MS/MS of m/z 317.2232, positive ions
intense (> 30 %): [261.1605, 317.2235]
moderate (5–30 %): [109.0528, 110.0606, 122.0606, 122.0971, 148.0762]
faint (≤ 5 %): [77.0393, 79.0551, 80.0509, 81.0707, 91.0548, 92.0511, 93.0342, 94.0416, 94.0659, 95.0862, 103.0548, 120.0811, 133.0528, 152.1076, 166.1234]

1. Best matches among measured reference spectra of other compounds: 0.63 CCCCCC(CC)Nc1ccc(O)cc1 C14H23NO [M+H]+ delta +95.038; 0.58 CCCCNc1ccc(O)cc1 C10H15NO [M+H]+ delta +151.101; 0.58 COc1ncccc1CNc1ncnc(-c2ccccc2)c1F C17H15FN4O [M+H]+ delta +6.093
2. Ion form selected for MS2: [M+H]+
3. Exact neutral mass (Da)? 316.2151
4. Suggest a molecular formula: C19H28N2O2
5. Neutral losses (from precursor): C4H8 (butene) to 261.1605
6. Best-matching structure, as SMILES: CC(C)CN(CCCC1(C#N)CCOCC1)c1cccc(O)c1
7. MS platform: Bruker timsTOF Pro 2
8. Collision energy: stepped 20/40/60 eV
9. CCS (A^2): 179.7
